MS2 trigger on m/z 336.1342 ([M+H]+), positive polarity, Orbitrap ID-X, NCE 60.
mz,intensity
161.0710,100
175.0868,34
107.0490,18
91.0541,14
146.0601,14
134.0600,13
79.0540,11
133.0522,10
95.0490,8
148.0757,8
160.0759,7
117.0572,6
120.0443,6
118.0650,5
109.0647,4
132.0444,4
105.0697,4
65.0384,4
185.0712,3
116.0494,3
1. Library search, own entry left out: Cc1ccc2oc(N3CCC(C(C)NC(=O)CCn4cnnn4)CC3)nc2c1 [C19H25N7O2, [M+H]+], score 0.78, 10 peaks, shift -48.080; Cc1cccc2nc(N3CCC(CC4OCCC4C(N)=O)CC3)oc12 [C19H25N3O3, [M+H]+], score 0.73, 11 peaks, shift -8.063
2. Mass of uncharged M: 335.1270
3. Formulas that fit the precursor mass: C19H17N3O3 (-0.2 ppm), C11H19ClFN7O2 (-1.1 ppm), C12H23ClN5O2P (-2.6 ppm), C16H18FN3O4 (-3.6 ppm), C14H26ClN3S2 (+3.7 ppm); 26 CHNOPSFCl formulas within 5 ppm
4. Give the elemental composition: C19H17N3O3
5. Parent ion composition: C19H18N3O3+
6. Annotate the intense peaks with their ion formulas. 175.0868 C10H11N2O+; 161.0710 C9H9N2O+; 107.0490 C7H7O+
7. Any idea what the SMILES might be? COc1ccccc1-c1cc(CNc2nc3cc(C)ccc3o2)on1
